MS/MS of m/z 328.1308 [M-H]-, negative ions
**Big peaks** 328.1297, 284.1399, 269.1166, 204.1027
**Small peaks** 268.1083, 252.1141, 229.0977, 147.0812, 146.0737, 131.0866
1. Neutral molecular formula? C17H19N3O4
2. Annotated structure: COc1cc(C2(C(=O)Nc3ccn(CC(=O)O)n3)CC2)ccc1C
3. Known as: 2-{3-[1-(3-methoxy-4-methylphenyl)cyclopropaneamido]-1H-pyrazol-1-yl}acetic acid
4. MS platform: Bruker timsTOF Pro 2
5. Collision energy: 20/40/60 eV combined
6. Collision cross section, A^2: 177.6
